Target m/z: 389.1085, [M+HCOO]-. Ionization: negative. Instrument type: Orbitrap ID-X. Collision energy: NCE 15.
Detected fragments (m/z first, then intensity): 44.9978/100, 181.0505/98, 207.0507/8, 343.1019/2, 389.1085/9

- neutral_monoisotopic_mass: 344.1107
- Parent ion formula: C16H21O11-
- Assign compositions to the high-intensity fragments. 181.0505 C9H9O4-; 44.9978 CHO2-
- Looking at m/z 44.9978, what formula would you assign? CHO2-
- Neutral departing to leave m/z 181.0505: C7H12O7
- what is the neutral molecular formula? C15H20O9
- Double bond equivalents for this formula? 6
- Any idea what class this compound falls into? Phenylpropanoids and polyketides > Tannins
- Groups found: ester, alcohol, methoxy, glycoside, benzene ring
- Canonical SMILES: COC(=O)c1ccc(OC2OC(CO)C(O)C(O)C2O)c(OC)c1
- What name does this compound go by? Methyl vanillate glucoside
